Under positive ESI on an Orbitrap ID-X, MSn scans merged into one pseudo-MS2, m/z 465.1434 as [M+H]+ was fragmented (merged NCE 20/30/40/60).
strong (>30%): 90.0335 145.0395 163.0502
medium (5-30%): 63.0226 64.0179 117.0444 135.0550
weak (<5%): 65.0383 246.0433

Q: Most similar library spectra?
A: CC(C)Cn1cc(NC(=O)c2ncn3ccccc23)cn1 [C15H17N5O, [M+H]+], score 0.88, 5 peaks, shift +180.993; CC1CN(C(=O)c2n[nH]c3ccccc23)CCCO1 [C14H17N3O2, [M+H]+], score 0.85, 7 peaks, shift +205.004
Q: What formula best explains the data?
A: C23H21ClN6O3
Q: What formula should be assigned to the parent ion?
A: C23H22ClN6O3+
Q: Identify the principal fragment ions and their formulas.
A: 163.0502 C8H7N2O2+; 145.0395 C8H5N2O+; 135.0550 C7H7N2O+; 117.0444 C7H5N2+; 64.0179 C4H2N+; 63.0226 C5H3+
Q: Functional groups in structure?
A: amide, methoxy, pyridine, imidazole, pyrimidine, aryl chloride
Q: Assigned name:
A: THPP-1
Q: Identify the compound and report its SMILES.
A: COCCOc1nc(-c2ccc(Cl)nc2)nc2c1CN(C(=O)c1ncn3ccccc13)CC2
